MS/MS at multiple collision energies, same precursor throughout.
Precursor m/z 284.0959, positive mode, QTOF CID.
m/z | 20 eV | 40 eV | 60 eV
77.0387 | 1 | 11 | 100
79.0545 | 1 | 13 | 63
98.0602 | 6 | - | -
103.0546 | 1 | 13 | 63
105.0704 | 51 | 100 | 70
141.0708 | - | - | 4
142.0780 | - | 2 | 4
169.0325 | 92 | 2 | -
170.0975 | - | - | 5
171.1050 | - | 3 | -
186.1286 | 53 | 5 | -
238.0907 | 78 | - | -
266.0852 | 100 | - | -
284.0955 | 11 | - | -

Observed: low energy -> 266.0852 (C13H16NO3S+) base peak; high energy -> 77.0387 (C6H5+) base peak.
How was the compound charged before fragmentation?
[M+H]+
Determine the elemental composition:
C13H17NO4S
Compound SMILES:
Cc1ccc(S(=O)(=O)N2CCC(C(=O)O)C2)cc1C
